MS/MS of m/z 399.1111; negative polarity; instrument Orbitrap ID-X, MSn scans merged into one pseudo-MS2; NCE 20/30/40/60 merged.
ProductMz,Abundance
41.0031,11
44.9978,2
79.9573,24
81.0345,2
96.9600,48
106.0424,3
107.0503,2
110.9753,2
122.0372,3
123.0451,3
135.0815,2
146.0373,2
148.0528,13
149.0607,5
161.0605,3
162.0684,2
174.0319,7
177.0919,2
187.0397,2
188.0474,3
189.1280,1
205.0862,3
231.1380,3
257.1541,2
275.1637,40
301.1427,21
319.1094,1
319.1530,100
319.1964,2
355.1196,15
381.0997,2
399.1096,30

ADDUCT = [M-H]-
CANDIDATE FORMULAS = C9H21ClF4N8OS (0.0 ppm), C18H24O8S (-2.0 ppm), C9H24ClF2N6O5P (-4.7 ppm); 88 CHNOPSFCl formulas within 5 ppm
FORMULA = C18H24O8S
FRAGMENTS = 319.1530 C18H23O5-, 301.1427 C18H21O4-, 275.1637 C17H23O3-, 96.9600 HO4S-, 79.9573 O3S-
CLASS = Organic acids and derivatives > Organic sulfuric acids and derivatives
SMILES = CC1CCCC(O)CCCC=Cc2cc(OS(=O)(=O)O)cc(O)c2C(=O)O1
